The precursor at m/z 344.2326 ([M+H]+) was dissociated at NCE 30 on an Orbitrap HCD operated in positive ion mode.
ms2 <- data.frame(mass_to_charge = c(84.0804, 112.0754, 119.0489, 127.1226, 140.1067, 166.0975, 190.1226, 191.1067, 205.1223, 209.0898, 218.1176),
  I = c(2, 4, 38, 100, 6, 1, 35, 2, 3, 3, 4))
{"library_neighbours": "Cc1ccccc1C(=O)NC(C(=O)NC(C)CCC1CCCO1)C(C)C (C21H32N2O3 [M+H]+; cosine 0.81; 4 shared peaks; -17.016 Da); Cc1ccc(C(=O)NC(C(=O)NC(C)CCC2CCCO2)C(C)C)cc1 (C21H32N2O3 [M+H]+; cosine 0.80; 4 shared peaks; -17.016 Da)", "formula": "C20H29N3O2", "rdbe": "8", "smiles": "Cc1ccc(C(=O)NC(C(=O)N2CCN3CCCC3C2)C(C)C)cc1"}
